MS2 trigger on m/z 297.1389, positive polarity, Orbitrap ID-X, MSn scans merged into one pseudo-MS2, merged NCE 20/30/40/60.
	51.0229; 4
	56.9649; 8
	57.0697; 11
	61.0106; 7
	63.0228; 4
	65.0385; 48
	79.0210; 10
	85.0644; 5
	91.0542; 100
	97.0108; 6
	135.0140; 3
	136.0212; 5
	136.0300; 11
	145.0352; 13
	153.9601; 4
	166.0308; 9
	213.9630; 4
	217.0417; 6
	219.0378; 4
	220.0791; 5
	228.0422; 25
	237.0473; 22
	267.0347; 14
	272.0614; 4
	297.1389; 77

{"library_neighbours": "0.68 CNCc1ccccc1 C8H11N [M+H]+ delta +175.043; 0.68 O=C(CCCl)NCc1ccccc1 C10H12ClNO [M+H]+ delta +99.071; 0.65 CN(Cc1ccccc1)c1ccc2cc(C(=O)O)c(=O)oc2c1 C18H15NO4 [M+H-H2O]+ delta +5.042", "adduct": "[M+H-H2O]+", "neutral_mass": "314.1419", "candidate_formulas": "C21H18N2O (+0.9 ppm), C13H22N4O3S (+2.9 ppm), C9H21F2N6O2P (-3.1 ppm), C20H23ClO (-4.9 ppm); 21 CHNOPSFCl formulas within 5 ppm", "formula": "C21H18N2O", "fragments": "91.0542 C7H7+", "smiles": "OC(c1ccccc1)c1nc2ccccc2n1Cc1ccccc1"}
